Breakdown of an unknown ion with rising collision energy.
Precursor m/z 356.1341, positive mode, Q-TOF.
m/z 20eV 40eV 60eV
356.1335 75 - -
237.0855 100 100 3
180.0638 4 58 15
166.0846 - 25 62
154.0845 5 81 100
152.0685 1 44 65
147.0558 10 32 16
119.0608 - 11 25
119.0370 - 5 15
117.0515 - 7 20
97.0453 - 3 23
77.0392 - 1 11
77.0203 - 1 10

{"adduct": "[M+H]+", "formula": "C15H16F3N5O2", "smiles": "O=C(Cn1nnn(-c2ccccc2)c1=O)N1CCCC(C(F)(F)F)C1", "name": "1-{2-oxo-2-[3-(trifluoromethyl)piperidin-1-yl]ethyl}-4-phenyl-4,5-dihydro-1H-1,2,3,4-tetrazol-5-one"}
